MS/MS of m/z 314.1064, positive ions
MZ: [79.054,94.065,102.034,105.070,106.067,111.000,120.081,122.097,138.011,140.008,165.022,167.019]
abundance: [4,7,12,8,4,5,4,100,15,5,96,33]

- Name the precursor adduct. [M+H]+
- Give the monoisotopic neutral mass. 313.0982
- Candidate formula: C17H16ClN3O
- Write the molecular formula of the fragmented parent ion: C17H17ClN3O+
- Anyone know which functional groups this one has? amide, aniline nitrogen, nitrile, benzene ring, aryl chloride
- Resolved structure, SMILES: N(CC(=O)Nc1ccccc1CC)c1cccc(Cl)c1C#N
- Instrument: Bruker timsTOF Pro 2
- Which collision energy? stepped 20/40/60 eV
- CCS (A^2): 172.7
